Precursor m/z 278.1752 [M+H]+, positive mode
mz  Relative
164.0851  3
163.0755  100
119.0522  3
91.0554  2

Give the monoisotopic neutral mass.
277.1678
Possible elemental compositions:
C16H23NO3 (+0.5 ppm), C13H24FNO4 (-3.7 ppm), C9H20FN7O2 (+6.0 ppm), C14H20FN5 (-8.5 ppm); 9 CHNOPSFCl formulas within 10 ppm
Chemical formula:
C16H23NO3
2D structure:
CC(NC1CCC(O)CC1)c1ccc2c(c1)OCCO2
Which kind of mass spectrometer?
Bruker timsTOF Pro 2
CE:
20 eV
CCS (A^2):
250.4
